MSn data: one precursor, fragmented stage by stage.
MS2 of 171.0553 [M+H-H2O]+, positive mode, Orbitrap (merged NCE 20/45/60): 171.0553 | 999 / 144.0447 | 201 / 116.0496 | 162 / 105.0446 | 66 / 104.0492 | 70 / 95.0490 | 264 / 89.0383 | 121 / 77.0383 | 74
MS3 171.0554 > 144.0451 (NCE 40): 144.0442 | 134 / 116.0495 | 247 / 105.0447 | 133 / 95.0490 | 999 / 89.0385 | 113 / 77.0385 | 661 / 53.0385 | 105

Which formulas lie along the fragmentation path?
C10H7N2O+ -(CHN)-> C9H6NO+
Question: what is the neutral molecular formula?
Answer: C10H8N2O2
Question: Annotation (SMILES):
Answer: O=C(O)c1cn[nH]c1-c1ccccc1
Question: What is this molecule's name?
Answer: 3-phenyl-1H-pyrazole-4-carboxylic acid
